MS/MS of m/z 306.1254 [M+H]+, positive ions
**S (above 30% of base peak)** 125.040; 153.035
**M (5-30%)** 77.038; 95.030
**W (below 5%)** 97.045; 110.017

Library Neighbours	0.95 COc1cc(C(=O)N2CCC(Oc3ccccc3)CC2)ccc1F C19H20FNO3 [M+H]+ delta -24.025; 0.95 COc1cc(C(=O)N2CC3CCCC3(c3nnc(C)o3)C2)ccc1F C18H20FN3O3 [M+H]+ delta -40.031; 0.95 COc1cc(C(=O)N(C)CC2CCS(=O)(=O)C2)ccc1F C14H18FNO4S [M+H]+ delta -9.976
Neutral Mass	305.1176
Formula	C15H16FN3O3
Fragments	153.035 C8H6FO2+; 125.040 C7H6FO+; 95.030 C6H4F+
Smiles	COc1cc(C(=O)N2CCC(c3nc(C)no3)C2)ccc1F
Instrument	Bruker timsTOF Pro 2
Collision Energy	40 eV
Ccs	169.2
